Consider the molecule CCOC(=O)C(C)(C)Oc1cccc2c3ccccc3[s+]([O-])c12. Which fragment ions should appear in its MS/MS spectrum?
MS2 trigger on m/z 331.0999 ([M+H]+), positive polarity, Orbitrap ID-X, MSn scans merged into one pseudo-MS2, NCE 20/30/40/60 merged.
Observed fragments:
[59.0491, 6] "C3H7O+"
[68.9793, 3]
[95.0491, 2] "C6H7O+"
[126.0464, 3]
[127.0542, 9]
[139.0543, 2]
[145.0648, 9]
[170.0186, 4] "C11H6S+"
[171.0264, 100] "C11H7S+"
[172.0342, 8] "C11H8S+"
[199.0213, 60] "C12H7OS+"
[200.0291, 13] "C12H8OS+"
[217.0320, 37] "C12H9O2S+"
[331.1002, 7] "C18H19O4S+"
